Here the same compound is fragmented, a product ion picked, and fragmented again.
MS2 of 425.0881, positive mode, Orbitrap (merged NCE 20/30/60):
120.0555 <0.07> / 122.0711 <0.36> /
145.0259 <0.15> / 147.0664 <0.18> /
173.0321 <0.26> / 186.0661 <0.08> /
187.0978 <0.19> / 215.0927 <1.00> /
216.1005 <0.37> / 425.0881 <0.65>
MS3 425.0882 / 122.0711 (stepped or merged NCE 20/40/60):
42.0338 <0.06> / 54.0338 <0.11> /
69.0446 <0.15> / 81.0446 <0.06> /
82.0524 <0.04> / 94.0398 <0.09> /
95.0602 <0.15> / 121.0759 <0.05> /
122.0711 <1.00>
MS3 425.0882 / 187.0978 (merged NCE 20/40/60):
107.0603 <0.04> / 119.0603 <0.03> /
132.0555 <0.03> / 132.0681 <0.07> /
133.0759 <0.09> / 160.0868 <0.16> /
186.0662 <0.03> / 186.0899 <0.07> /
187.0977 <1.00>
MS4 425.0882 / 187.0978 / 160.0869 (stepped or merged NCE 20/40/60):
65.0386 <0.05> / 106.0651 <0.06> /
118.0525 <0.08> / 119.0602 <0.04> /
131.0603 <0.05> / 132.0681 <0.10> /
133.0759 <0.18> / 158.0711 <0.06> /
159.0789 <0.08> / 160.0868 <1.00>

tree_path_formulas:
C18H16F3N4O3S+, minus C12H8F3NO3S gives C6H8N3+
C18H16F3N4O3S+, minus C8H5F3O3S gives C10H11N4+, minus CHN gives C9H10N3+
What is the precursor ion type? [M+H]+
Deduce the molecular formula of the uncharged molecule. C18H15F3N4O3S
Inferred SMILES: C(Cn1ccn2nc(-c3ccco3)cc12)NS(=O)(=O)c1ccc(C(F)(F)F)cc1
